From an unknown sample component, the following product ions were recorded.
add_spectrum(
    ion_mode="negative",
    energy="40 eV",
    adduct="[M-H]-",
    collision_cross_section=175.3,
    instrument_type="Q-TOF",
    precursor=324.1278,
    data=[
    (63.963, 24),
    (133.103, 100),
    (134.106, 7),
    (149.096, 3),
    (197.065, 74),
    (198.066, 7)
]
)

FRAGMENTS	197.065 C10H13O2S-, 133.103 C10H13-, 63.963 O2S-
FORMULA	C16H23NO4S
RDBE	6
GROUPS	carboxylic acid, sulfonamide, benzene ring, piperidine
SMILES	Cc1cc(C)c(C)c(S(=O)(=O)N2CCCCC2C(=O)O)c1C
